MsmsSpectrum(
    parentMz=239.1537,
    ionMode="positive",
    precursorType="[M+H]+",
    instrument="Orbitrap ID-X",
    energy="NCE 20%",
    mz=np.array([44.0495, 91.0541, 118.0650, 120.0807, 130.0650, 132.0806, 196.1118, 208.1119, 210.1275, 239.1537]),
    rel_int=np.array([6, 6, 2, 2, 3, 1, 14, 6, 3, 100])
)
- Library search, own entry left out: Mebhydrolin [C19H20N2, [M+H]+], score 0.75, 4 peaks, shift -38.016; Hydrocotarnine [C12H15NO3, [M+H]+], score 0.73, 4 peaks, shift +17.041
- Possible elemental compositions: C8H22N4O2S (+0.3 ppm), C6H16F2N8 (-0.7 ppm), C16H18N2 (-2.4 ppm)
- What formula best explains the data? C16H18N2
- Formula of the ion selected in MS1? C16H19N2+
- Top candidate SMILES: CN1Cc2c(N)cccc2C(c2ccccc2)C1
- Which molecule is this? Nomifensine
